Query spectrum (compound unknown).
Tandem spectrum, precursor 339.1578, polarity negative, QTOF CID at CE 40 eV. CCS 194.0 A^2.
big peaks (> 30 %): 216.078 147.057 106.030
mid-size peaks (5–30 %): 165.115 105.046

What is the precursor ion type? [M-H]-. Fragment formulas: 216.078 C11H10N3O2-, 147.057 C8H7N2O-, 105.046 C6H5N2-. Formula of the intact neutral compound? C17H20N6O2. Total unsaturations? 11. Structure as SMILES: Cc1ccc(-c2cc(C(=O)N3CCn4c(nnc4C(C)C)C3)[nH]n2)o1. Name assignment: 3-(5-methylfuran-2-yl)-5-[3-(propan-2-yl)-5H,6H,7H,8H-[1,2,4]triazolo[4,3-a]pyrazine-7-carbonyl]-1H-pyrazole.
